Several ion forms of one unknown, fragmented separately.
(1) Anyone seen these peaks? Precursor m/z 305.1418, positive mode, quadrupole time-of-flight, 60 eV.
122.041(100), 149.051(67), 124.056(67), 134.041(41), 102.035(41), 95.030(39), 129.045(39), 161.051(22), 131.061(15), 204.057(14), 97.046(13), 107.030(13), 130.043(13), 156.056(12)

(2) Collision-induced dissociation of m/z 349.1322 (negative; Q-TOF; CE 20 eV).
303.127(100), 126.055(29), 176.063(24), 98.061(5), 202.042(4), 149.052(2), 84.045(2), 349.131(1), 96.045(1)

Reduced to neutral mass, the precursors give 304.1345 from 305.1418 as [M+H]+; 304.1340 from 349.1322 as [M+HCOO]-.
- Predicted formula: C15H17FN4O2
- Determine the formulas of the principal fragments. from the [M+H]+ precursor, 204.057 C10H7FN3O+; 161.051 C9H6FN2+; 97.046 C6H6F+; 95.030 C6H4F+
- What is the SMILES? O=C(NCC1CC(O)C1)Nc1cnn(-c2ccccc2F)c1
- Common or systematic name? 1-[1-(2-fluorophenyl)-1H-pyrazol-4-yl]-3-[(3-hydroxycyclobutyl)methyl]urea
